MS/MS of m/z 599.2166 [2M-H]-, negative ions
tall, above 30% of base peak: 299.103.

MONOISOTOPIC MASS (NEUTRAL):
300.1110
Formula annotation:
C16H16N2O4
MS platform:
Bruker timsTOF Pro 2
Collision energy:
20 eV
CCS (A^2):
239.9
